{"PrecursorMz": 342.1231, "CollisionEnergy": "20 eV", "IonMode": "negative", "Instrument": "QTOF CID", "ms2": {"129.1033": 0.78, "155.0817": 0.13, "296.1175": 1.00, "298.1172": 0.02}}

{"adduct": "[M+HCOO]-", "formula": "C14H20ClN3O2", "smiles": "CC(C)C(=O)NCCNC(=O)NCc1ccc(Cl)cc1"}
